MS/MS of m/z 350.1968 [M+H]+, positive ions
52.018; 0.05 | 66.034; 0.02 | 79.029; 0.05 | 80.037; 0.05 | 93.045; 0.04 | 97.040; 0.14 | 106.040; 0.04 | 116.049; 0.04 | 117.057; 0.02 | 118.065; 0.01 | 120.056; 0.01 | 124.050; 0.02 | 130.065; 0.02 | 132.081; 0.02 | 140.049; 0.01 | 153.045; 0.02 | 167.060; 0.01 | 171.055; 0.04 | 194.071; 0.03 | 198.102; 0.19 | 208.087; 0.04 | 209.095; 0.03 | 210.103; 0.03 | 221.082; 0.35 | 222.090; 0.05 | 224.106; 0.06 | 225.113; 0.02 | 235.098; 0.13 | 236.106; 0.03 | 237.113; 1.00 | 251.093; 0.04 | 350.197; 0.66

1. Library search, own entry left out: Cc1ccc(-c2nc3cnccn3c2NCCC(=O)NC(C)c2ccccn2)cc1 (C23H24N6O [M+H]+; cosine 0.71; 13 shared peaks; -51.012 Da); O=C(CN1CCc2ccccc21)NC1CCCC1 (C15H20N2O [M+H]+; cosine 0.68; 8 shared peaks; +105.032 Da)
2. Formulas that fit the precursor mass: C20H23N5O (-2.1 ppm), C12H25ClFN9 (-2.9 ppm), C17H32FNOS2 (-4.0 ppm); 14 CHNOPSFCl formulas within 5 ppm
3. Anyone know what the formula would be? C20H23N5O
4. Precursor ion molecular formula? C20H24N5O+
5. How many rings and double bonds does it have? 12
6. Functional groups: amide, benzene ring, imidazole
7. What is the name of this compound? N-(CYCLOPROPYLMETHYL)-3-{[2-(4-METHYLPHENYL)IMIDAZO[1,2-A]PYRAZIN-3-YL]AMINO}PROPANAMIDE
8. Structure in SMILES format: c1(NCCC(=O)NCC2CC2)c(-c2ccc(C)cc2)nc2cnccn12
9. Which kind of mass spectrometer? Orbitrap ID-X, MSn scans merged into one pseudo-MS2
10. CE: stepped or merged NCE 20/40/45/60
